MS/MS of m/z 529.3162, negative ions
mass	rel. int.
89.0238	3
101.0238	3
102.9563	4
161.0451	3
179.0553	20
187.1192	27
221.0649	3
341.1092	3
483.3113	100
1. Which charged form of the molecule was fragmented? [M+HCOO]-
2. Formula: C30H44O5
3. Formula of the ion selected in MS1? C31H45O7-
4. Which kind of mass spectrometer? Orbitrap ID-X
5. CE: 20% (normalized)
